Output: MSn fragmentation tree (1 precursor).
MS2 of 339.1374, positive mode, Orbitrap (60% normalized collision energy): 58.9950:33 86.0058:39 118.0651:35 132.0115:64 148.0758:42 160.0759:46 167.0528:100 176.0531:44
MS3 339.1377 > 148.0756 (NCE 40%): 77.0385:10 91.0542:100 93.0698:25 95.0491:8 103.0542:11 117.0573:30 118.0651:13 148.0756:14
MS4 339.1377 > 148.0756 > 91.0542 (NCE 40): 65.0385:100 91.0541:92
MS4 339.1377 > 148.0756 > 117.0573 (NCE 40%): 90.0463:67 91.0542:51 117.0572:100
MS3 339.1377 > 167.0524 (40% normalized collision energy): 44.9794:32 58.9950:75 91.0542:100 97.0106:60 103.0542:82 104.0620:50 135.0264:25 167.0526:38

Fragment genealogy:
C16H23N2O4S+ -(C7H13NO3S)-> C9H10NO+ -(C2H3NO)-> C7H7+
C16H23N2O4S+ -(C7H13NO3S)-> C9H10NO+ -(CH3O)-> C8H7N+
C16H23N2O4S+ -(C7H12N2O3)-> C9H11OS+
Ion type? [M+H]+. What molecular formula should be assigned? C16H22N2O4S. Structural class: Organic acids and derivatives > Carboxylic acids and derivatives > Amino acids, peptides, and analogues. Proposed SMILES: COc1ccc(C2NC(C(=O)O)CS2)cc1CN1CCOCC1.
